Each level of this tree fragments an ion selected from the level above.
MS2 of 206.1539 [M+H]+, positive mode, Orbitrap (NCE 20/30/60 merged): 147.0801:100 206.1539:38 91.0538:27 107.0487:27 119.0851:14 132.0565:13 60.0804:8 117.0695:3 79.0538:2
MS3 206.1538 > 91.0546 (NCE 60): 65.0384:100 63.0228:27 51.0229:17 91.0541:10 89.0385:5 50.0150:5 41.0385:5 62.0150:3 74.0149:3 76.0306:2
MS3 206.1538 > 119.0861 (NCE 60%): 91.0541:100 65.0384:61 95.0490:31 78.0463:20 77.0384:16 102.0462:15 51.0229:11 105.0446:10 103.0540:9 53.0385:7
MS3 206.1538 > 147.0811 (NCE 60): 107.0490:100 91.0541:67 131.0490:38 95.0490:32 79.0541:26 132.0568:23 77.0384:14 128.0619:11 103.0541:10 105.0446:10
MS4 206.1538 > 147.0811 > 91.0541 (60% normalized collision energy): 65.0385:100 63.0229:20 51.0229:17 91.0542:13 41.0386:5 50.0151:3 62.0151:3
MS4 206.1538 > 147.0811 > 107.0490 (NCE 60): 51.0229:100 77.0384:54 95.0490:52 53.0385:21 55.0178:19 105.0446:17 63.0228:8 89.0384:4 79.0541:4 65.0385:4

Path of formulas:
C13H20NO+ -(C6H13NO)-> C7H7+
C13H20NO+ -(C4H9NO)-> C9H11+
C13H20NO+ -(C3H9N)-> C10H11O+ -(C3H4O)-> C7H7+
C13H20NO+ -(C3H9N)-> C10H11O+ -(C3H4)-> C7H7O+
{"formula": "C13H19NO", "smiles": "CCCNC1CCc2c(O)cccc2C1"}
